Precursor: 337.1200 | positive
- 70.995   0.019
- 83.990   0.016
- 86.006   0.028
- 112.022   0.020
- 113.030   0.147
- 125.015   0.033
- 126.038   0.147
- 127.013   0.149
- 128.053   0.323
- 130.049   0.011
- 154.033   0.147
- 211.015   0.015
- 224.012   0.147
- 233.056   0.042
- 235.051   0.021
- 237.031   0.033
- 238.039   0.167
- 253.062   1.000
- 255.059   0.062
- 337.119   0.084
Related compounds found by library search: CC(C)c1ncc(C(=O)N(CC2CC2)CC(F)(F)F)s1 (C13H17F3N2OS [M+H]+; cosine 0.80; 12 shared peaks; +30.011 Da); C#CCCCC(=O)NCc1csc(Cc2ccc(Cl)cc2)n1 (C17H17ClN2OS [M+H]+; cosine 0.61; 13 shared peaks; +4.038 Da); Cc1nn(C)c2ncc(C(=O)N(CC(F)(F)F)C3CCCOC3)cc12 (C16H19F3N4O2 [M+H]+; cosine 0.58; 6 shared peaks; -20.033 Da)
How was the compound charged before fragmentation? [M+H]+
Q: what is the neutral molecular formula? C14H19F3N2O2S
Best-matching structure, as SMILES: CC(C)c1ncc(C(=O)N(CC(F)(F)F)C2CCCOC2)s1
MS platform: Bruker timsTOF Pro 2
Collision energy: 40 eV
CCS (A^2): 174.0
